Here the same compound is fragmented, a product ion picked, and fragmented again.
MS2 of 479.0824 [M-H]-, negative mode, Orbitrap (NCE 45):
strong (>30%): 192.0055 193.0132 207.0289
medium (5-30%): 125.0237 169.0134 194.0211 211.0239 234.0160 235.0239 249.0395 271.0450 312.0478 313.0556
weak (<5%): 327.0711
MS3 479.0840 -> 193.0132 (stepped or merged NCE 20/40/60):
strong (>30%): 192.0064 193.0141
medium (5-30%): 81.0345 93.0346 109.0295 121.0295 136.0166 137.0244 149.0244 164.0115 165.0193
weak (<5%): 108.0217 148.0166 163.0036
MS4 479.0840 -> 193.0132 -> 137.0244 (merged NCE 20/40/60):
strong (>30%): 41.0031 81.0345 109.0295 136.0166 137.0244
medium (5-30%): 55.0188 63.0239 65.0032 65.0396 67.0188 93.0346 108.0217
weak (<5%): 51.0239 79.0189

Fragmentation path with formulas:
C21H19O13- -(C12H14O8)-> C9H5O5- -(C2O2)-> C7H5O3-
Q: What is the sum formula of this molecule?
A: C21H20O13
Q: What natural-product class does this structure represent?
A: Shikimates and Phenylpropanoids; Coumarins; Isocoumarins
Q: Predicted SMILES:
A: COc1c(O)cc2c(c1O)C1OC(COC(=O)c3cc(O)c(O)c(O)c3)C(O)C(O)C1OC2=O
Q: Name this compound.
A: 11-o-Galloylbergenin
